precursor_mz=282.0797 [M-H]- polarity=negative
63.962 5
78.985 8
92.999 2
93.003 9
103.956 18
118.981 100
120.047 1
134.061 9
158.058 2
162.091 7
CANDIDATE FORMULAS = C8H18ClN5O2S (0.0 ppm), C16H14ClN3 (-2.3 ppm), C13H17NO4S (-3.0 ppm), C10H18FNO5S (-7.0 ppm), C8H14F5NO4 (+9.5 ppm); 29 CHNOPSFCl formulas within 10 ppm
FORMULA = C13H17NO4S
PRECURSOR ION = C13H16NO4S-
SMILES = CC1CCN(C(=O)CS(C)(=O)=O)c2c(O)cccc21
NAME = 1-(8-hydroxy-4-methyl-1,2,3,4-tetrahydroquinolin-1-yl)-2-methanesulfonylethan-1-one
INSTRUMENT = Bruker timsTOF Pro 2
COLLISION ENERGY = 20/40/60 eV combined
CCS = 160.4
